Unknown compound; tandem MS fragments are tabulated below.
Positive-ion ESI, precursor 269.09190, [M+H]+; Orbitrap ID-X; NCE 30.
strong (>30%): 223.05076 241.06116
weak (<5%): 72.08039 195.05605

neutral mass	268.0848
neutral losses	C2H4 (ethylene) to 241.06116; C2H6O (ethanol) to 223.05076
formula	C15H12N2O3
rdbe	11
groups	ester; benzene ring; pyridine
smiles	CCOC(=O)c1c[nH]c2c(ccc3cccnc32)c1=O
